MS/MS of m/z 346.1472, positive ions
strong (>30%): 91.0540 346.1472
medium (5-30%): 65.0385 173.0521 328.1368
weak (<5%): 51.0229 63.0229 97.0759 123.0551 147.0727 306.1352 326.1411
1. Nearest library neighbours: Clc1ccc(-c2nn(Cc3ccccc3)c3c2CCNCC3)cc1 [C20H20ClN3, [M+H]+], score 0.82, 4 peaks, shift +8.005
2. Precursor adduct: [M+H]+
3. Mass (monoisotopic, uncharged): 345.1401
4. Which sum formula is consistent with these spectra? C17H17F2N5O
5. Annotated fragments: 328.1368 C17H16F2N5+; 173.0521 C7H7F2N2O+; 147.0727 C6H9F2N2+; 123.0551 C6H7N2O+; 91.0540 C7H7+
6. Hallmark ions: 91.0540 = benzyl/tropylium
7. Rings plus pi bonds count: 11
8. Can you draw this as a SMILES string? Cc1nn(C(F)F)c(C)c1C(=O)Nc1ccn(Cc2ccccc2)n1
9. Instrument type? Orbitrap ID-X, MSn scans merged into one pseudo-MS2
10. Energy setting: NCE 20/30/40/60 merged
